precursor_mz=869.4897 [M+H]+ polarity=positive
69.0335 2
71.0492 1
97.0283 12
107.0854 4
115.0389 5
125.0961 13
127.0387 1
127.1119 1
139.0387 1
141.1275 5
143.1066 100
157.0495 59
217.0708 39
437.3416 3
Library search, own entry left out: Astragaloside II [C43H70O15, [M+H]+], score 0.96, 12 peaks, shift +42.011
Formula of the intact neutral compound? C45H72O16
Parent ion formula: C45H73O16+
Interpreted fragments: 217.0708 C9H13O6+; 157.0495 C7H9O4+; 143.1066 C8H15O2+; 141.1275 C9H17O+; 125.0961 C8H13O+; 115.0389 C5H7O3+; 107.0854 C8H11+; 97.0283 C5H5O2+
Which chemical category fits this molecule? Steroids and steroid derivatives / Steroidal glycosides
Structure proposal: CC(=O)OC1C(O)COC(OC2CCC34CC35CCC3(C)C(C6(C)CCC(C(C)(C)O)O6)C(O)CC3(C)C5CC(OC3OC(CO)C(O)C(O)C3O)C4C2(C)C)C1OC(C)=O
Which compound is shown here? Astragaloside I
Source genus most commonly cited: Astragalus
MS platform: Orbitrap ID-X
Energy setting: NCE 15
